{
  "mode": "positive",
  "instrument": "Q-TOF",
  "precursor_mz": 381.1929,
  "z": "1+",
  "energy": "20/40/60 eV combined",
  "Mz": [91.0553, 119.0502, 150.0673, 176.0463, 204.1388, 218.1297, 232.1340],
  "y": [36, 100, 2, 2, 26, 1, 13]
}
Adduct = [M+H]+
Formula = C21H24N4O3
Smiles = Cc1ccccc1C(=O)NC(CC(C)C)C(=O)Nc1cnc2onc(C)c2c1
